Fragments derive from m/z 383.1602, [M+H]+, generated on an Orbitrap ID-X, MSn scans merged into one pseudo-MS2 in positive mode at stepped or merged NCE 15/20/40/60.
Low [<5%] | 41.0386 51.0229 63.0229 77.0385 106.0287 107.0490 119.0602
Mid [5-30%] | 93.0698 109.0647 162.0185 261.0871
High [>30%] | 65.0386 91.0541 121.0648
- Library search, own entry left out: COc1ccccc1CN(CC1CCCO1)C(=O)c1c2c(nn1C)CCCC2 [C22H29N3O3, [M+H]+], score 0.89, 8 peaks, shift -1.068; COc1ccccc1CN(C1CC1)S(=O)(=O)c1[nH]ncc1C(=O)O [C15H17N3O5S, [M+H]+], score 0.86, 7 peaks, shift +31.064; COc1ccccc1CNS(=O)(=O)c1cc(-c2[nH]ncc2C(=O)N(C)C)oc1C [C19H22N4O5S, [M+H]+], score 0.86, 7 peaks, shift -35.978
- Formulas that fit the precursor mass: C21H22N2O5 (+0.1 ppm), C20H28FO2PS (-0.6 ppm), C15H23N6O4P (+2.8 ppm); 55 CHNOPSFCl formulas within 5 ppm
- What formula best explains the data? C21H22N2O5
- Precursor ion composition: C21H23N2O5+
- Peak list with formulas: 121.0648 C8H9O+, 109.0647 C7H9O+, 93.0698 C7H9+, 91.0541 C7H7+, 65.0386 C5H5+
- Index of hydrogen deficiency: 12
- Please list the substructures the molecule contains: amide, methoxy, benzene ring
- What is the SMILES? COc1ccccc1CN(CC1CCCO1)C(=O)c1cccc2[nH]c(=O)oc12
